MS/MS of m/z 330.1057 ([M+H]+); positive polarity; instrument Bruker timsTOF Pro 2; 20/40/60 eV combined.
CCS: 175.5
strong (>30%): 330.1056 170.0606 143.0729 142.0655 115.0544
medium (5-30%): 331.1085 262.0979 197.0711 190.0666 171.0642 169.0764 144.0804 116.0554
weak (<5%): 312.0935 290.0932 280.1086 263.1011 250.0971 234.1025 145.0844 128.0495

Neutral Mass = 329.0976
Precursor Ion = C17H14F2N3O2+
Fragments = 290.0932 C17H12N3O2+; 262.0979 C16H12N3O+; 170.0606 C11H8NO+; 169.0764 C11H9N2+; 144.0804 C10H10N+; 143.0729 C10H9N+; 142.0655 C10H8N+; 128.0495 C9H6N+
Formula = C17H13F2N3O2
Rdbe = 12
Groups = amide; benzene ring; pyridine
Smiles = c1cc(C)nc2ccc(C(=O)Nc3ncccc3OC(F)F)cc12
